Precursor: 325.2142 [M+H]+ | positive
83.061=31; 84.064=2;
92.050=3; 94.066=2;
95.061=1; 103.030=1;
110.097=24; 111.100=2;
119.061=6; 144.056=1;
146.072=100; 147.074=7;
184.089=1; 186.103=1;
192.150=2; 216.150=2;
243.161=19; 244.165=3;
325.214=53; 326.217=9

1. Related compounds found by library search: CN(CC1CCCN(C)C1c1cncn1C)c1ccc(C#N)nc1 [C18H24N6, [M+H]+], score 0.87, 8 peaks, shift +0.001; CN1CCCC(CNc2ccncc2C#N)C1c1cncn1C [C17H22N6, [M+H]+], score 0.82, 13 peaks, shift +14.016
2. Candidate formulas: C20H27F3 (+1.4 ppm), C18H24N6 (+2.1 ppm), C17H31F3S (-9.0 ppm); 24 CHNOPSFCl formulas within 10 ppm
3. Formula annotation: C18H24N6
4. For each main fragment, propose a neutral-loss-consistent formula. 243.161 C14H19N4+; 146.072 C8H8N3+; 119.061 C7H7N2+; 110.097 C7H12N+; 83.061 C4H7N2+
5. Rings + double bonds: 10
6. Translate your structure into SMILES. CN(CC1CCCN(C)C1c1cncn1C)c1ccnc(C#N)c1
7. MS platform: Bruker timsTOF Pro 2
8. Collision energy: stepped 20/40/60 eV
9. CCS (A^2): 194.8
